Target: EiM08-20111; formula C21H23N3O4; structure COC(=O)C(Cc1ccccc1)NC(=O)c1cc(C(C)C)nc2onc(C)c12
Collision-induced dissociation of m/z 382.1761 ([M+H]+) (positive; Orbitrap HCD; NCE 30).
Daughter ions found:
Big peaks (>30%): 322.155 [C19H20N3O2+]; 220.108 [C11H14N3O2+]; 121.065 [C8H9O+]; 103.054 [C8H7+]
Mid-size peaks (5-30%): 382.177 [C21H24N3O4+]; 350.150 [C20H20N3O3+]; 203.082 [C11H11N2O2+]; 131.049 [C9H7O+]
